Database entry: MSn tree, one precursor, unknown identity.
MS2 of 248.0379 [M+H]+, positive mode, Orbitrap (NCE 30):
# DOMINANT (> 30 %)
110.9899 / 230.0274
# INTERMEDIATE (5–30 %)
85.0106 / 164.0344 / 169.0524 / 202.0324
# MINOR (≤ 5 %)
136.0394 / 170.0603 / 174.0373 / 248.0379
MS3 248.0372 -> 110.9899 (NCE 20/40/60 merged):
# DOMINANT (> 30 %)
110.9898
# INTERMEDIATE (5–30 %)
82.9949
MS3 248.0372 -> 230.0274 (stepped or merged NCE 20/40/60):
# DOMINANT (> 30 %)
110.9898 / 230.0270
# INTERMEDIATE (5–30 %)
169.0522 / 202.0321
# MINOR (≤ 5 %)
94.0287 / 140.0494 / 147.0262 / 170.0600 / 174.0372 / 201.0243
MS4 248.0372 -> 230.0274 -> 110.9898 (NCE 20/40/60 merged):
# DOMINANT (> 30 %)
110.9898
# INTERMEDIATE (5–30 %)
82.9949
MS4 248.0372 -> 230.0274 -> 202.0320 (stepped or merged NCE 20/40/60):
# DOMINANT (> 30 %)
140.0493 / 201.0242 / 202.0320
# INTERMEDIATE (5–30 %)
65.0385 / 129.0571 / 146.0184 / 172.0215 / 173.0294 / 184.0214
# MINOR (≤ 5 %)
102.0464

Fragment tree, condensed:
C12H10NO3S+ -(C7H7NO2)-> C5H3OS+
C12H10NO3S+ -(H2O)-> C12H8NO2S+ -(C7H5NO)-> C5H3OS+
C12H10NO3S+ -(H2O)-> C12H8NO2S+ -(CO)-> C11H8NOS+
formula: C12H9NO3S
smiles: O=C(O)c1cccc(NC(=O)c2cccs2)c1
